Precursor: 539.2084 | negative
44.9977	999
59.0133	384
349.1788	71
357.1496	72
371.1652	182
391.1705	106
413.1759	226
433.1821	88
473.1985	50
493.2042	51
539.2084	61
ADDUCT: [M+HCOO]-
CANDIDATE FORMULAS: C23H24F2N10O (-0.1 ppm), C21H35FN2O8S (+0.8 ppm), C26H32F2O7 (-2.9 ppm), C20H30F4N6O2S (+3.0 ppm); 152 CHNOPSFCl formulas within 5 ppm
FORMULA: C26H32F2O7
DIAGNOSTIC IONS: 59.0133 = acetate or sugar cross-ring ion
SMILES: CC(=O)OCC(=O)C1(OC(C)=O)C(C)CC2C3CC(F)C4=CC(=O)C=CC4(C)C3(F)C(O)CC21C
NAME: Diflorasone diacetate
INSTRUMENT: Orbitrap ID-X
COLLISION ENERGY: 20% (normalized)
